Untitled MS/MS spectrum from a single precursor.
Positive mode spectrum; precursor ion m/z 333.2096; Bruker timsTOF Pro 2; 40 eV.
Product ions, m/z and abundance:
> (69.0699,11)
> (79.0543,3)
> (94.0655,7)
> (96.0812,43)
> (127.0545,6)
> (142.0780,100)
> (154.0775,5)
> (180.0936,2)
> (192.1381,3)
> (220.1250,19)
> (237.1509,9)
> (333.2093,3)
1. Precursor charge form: [M+H]+
2. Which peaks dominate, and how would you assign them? 237.1509 C12H18FN4+; 220.1250 C12H15FN3+; 142.0780 C6H9FN3+; 96.0812 C6H10N+; 69.0699 C5H9+
3. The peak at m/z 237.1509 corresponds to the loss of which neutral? C6H8O
4. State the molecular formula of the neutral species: C18H25FN4O
5. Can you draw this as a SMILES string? CCc1ncnc(NC23CCC2CN(C(=O)C2CCCC2)C3)c1F
6. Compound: 3-cyclopentanecarbonyl-N-(6-ethyl-5-fluoropyrimidin-4-yl)-3-azabicyclo[3.2.0]heptan-1-amine
